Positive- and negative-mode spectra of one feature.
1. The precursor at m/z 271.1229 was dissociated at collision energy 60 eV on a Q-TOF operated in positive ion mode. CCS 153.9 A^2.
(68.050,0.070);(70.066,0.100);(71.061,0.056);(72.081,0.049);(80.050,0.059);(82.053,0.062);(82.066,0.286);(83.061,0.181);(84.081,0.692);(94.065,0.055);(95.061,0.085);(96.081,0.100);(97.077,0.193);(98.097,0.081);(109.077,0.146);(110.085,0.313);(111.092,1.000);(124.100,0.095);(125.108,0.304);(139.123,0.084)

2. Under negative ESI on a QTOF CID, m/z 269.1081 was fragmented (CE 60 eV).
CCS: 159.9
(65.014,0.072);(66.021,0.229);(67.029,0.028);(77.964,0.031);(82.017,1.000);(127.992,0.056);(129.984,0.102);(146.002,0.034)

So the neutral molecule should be 270.1156 from 271.1229 as [M+H]+, 270.1154 from 269.1081 as [M-H]-.
Elemental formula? C11H18N4O2S
Top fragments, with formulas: from the [M-H]- precursor, 146.002 C3H4N3O2S-; 129.984 C3H2N2O2S-; 127.992 C3H2N3OS-; 66.021 C3H2N2-; 65.014 C3HN2-
Proposed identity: 4-cyclopropyl-1-(1H-imidazole-2-sulfonyl)-2-methylpiperazine
Which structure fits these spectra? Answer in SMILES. C1CN(S(=O)(=O)c2ncc[nH]2)C(C)CN1C1CC1
